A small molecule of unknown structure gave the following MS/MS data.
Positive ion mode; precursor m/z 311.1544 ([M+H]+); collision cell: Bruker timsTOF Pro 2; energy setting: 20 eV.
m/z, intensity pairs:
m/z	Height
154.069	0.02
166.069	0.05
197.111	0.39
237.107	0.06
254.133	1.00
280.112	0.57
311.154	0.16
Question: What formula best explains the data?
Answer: C14H22N4O2S
Question: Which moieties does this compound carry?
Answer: amide; urea; thiazole
Question: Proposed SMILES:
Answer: CNC(=O)NCC(=O)N(C)CC1CCCc2sc(C)nc21
